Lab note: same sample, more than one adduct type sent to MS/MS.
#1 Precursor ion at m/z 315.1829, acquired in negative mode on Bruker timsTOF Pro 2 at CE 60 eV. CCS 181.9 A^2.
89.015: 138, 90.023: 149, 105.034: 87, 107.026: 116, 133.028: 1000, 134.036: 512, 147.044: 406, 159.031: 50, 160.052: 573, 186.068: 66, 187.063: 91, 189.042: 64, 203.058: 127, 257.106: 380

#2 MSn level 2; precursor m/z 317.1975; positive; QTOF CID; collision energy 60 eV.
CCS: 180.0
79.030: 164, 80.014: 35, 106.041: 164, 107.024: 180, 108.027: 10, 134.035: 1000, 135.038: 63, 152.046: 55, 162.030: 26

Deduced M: 316.1902 from 315.1829 as [M-H]-; 316.1902 from 317.1975 as [M+H]+.
Question: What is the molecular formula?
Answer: C17H24N4O2
Question: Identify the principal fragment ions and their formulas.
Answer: from the [M-H]- precursor, 257.106 C13H13N4O2-, 203.058 C9H7N4O2-, 187.063 C9H7N4O-, 134.036 C6H4N3O-, 105.034 C7H5O-
Question: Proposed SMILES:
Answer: CC(C)CC1CCCCCN1C(=O)c1ccc2[nH]c(=O)[nH]c2n1
